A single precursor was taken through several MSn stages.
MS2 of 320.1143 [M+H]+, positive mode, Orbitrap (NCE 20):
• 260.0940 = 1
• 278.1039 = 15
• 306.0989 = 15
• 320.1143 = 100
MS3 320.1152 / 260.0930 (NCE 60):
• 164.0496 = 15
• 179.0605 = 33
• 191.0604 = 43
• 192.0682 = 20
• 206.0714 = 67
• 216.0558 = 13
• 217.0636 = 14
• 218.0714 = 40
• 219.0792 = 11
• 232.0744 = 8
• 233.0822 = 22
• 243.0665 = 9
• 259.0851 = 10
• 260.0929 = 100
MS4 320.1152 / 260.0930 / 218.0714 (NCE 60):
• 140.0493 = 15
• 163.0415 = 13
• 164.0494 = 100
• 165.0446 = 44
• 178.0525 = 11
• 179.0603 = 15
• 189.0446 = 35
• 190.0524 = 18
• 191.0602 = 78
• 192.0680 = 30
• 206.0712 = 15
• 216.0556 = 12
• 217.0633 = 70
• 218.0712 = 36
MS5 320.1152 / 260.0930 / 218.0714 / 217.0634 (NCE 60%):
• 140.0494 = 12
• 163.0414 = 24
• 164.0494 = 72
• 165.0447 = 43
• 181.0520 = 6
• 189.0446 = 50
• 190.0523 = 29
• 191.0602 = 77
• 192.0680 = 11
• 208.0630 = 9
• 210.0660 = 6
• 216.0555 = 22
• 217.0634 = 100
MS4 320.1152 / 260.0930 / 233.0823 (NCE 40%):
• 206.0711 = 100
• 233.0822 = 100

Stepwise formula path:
C17H14N5O2+, minus C2H4O2 gives C15H10N5+, minus CH2N2 gives C14H8N3+, minus H gives C14H7N3+
C17H14N5O2+, minus C2H4O2 gives C15H10N5+, minus CHN gives C14H9N4+
Formula: C17H13N5O2
Smiles: c1(-c2ccnc(N)n2)nc(C(=O)OC)cc2c1[nH]c1ccccc12
